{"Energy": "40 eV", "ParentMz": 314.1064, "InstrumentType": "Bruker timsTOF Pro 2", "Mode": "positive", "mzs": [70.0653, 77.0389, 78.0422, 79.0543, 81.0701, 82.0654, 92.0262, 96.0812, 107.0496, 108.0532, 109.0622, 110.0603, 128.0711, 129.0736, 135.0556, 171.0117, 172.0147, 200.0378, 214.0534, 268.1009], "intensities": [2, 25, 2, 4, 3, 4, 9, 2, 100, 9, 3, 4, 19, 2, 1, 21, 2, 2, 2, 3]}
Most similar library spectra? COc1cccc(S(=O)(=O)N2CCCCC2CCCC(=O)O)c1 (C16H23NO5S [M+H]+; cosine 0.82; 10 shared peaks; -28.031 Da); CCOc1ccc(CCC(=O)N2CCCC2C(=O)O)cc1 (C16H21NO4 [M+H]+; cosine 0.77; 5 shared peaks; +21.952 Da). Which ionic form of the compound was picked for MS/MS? [M+H]+. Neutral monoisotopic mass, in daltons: 313.0984. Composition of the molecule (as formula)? C14H19NO5S. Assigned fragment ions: 171.0117 C7H7O3S+; 107.0496 C7H7O+; 77.0389 C6H5+. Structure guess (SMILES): COc1cccc(S(=O)(=O)N2CC(C(=O)O)CCC2C)c1.
